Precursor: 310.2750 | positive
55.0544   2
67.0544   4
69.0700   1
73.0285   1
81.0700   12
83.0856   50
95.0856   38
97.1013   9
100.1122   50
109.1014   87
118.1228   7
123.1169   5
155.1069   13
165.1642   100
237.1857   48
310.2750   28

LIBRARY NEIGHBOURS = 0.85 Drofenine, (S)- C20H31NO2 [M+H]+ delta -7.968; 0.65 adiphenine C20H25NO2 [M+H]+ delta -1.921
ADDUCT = [M+H]+
NEUTRAL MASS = 309.2668
CANDIDATE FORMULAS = C19H35NO2 (+3.1 ppm)
FORMULA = C19H35NO2
FRAGMENTS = 237.1857 C15H25O2+, 165.1642 C12H21+, 109.1014 C8H13+, 100.1122 C6H14N+, 83.0856 C6H11+
CLASS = Organic acids and derivatives > Carboxylic acids and derivatives > Carboxylic acid derivatives
SMILES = C(C)N(CC)CCOC(=O)C1(C2CCCCC2)CCCCC1
NAME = dicyclomine
INSTRUMENT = Orbitrap ID-X
COLLISION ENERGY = 30% (normalized)
